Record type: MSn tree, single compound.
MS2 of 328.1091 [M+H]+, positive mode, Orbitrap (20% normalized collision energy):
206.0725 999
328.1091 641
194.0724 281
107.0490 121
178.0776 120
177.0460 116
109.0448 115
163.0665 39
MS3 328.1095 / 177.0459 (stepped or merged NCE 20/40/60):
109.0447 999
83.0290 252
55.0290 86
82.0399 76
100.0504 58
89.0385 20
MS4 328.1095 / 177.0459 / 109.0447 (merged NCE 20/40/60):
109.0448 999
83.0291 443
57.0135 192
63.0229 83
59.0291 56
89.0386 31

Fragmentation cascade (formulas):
C17H15FN3O3+, minus C8H9NO2 gives C9H6FN2O+, minus C2N2O gives C7H6F+
1. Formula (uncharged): C17H14FN3O3
2. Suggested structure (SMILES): O=C(COc1ccccc1)Nc1nnc(Cc2ccc(F)cc2)o1
